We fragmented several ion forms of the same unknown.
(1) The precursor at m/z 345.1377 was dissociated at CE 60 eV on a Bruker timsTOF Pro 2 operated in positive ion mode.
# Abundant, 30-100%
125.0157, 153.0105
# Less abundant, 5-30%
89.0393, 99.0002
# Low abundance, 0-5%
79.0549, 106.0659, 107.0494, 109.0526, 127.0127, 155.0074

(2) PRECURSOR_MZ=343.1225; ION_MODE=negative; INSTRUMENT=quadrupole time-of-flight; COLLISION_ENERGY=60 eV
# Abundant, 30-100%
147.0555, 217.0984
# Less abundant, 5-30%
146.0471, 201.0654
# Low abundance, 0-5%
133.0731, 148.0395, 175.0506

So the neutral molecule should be 344.1304 from 345.1377 as [M+H]+, 344.1298 from 343.1225 as [M-H]-.
Q: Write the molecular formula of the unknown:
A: C19H21ClN2O2
Q: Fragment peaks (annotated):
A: from the [M-H]- precursor, 217.0984 C12H13N2O2-; 201.0654 C11H9N2O2-; 147.0555 C8H7N2O-; 146.0471 C8H6N2O-
Q: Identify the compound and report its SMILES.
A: Cc1ccc(NC(=O)C(C)C)cc1NC(=O)c1cccc(C)c1Cl
